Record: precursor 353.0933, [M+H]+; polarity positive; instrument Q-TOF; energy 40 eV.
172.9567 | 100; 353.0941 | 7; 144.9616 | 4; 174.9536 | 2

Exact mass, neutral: 352.0858. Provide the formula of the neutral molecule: C16H18Cl2N4O. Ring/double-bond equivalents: 9. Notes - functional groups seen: amide, benzene ring, aryl chloride. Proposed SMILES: CC(C)Cc1nnc2n1CCN(C(=O)c1ccc(Cl)cc1Cl)C2.
